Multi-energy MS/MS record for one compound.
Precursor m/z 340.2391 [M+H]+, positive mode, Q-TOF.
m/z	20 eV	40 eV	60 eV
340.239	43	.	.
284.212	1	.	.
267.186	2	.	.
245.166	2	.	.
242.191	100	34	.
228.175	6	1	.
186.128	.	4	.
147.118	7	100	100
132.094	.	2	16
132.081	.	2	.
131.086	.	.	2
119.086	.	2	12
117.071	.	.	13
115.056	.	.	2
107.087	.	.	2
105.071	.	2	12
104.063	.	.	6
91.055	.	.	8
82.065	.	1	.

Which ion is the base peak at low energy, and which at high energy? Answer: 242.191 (C17H24N+) and 147.118 (C11H15+), respectively.
fragments	242.191 C17H24N+, 147.118 C11H15+, 132.094 C10H12+, 119.086 C9H11+, 117.071 C9H9+
formula	C21H29N3O
smiles	CCc1nnc(C23CCC2CCN3Cc2cccc(C(C)(C)C)c2)o1
